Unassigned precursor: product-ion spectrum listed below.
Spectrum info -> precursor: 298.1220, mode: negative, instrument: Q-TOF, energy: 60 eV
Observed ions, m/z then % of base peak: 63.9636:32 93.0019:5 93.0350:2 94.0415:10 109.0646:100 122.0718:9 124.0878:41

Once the [M-H]- adduct is accounted for, M = 298.1220 + 1.0073 = 299.1293 Da.
30 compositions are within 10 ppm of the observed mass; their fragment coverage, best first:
C13H21N3O3S -3.6 ppm, 100%
C11H26NO4PS -9.2 ppm, 99%
C10H22FN3O4S -7.5 ppm, 89%
C8H21N5O5S +9.8 ppm, 89%
Given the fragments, C13H21N3O3S is the most plausible formula (-3.6 ppm; RDBE 5).
Explaining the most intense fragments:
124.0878 C6H10N3-, loss of C7H10O3S
122.0718 C6H8N3-, loss of C7H12O3S
109.0646 C7H9O-, loss of C6H11N3O2S
94.0415 C4H4N3-, loss of C9H16O3S
93.0019 C2H5O2S-, loss of C11H15N3O
63.9636 O2S-, loss of C13H20N3O
Suggested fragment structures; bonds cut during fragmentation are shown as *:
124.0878 *Nc1cc(CC)nn1C
122.0718 *Nc1cc(CC)nn1C
94.0415 *Nc1cc(*)nn1C
Spectrum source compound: CCc1cc(NC(=O)CC2CCCS(=O)(=O)C2)n(C)n1, C13H21N3O3S.
